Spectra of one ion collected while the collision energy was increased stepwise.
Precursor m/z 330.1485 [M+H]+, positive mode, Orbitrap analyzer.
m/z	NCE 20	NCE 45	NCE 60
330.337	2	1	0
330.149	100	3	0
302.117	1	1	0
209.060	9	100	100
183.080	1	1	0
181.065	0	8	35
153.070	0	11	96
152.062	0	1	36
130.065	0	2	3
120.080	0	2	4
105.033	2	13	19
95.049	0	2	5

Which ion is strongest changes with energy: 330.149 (C22H20NO2+) at the low end, 209.060 (C14H9O2+) at the high end.
{"fragments": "209.060 C14H9O2+; 181.065 C13H9O+; 153.070 C12H9+; 152.062 C12H8+; 105.033 C7H5O+", "formula": "C22H19NO2", "smiles": "CCc1ccccc1NC(=O)c1ccc(C(=O)c2ccccc2)cc1", "name": "4-benzoyl-N-(2-ethylphenyl)benzamide"}
